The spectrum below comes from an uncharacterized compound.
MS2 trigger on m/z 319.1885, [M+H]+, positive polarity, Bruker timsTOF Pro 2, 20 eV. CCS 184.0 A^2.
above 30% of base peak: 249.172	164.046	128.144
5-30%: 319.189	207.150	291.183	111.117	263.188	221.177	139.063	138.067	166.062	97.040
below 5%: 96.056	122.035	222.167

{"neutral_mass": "318.1804", "precursor_ion": "C15H23N6O2+", "fragments": "139.063 C5H7N4O+, 128.144 C8H18N+, 111.117 C8H15+", "formula": "C15H22N6O2", "rdbe": "8", "groups": "amide", "smiles": "Cc1nc(Cn2cc(C(=O)NCC3(C)CCCCC3)nn2)no1"}
